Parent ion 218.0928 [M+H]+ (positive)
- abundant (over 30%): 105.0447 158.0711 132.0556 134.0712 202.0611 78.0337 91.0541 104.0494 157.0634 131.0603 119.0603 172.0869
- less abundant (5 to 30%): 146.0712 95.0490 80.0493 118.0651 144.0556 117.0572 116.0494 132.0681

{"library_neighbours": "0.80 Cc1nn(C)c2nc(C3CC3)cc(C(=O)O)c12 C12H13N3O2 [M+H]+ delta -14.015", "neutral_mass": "217.0851", "candidate_formulas": "C11H11N3O2 (+1.8 ppm), C6H14F3N3S (-2.4 ppm), C8H12FN3O3 (-3.4 ppm), C8H15ClF3N (+4.7 ppm)", "formula": "C11H11N3O2", "fragments": "158.0711 C9H8N3+; 134.0712 C7H8N3+; 132.0556 C7H6N3+", "smiles": "Cn1ncc2c(C(=O)O)cc(C3CC3)nc21", "instrument": "Orbitrap ID-X", "collision_energy": "NCE 60%"}
